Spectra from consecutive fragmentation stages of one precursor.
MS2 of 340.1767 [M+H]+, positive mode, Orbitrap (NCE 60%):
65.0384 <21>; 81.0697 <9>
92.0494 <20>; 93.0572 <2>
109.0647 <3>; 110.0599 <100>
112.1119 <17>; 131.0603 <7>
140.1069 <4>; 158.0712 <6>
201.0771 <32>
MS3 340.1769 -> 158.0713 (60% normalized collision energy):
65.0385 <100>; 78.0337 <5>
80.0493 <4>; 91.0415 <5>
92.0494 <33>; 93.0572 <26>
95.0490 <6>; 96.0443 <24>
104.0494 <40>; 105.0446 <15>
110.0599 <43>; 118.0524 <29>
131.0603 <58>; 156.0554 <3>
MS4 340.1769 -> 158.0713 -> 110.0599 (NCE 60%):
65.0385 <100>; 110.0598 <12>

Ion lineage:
C18H22N5O2+ -(C9H14N2O2)-> C9H8N3+
{"formula": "C18H21N5O2", "smiles": "CN1C(=O)N(c2ccnn2Cc2ccccn2)C(=O)C12CCCCC2"}
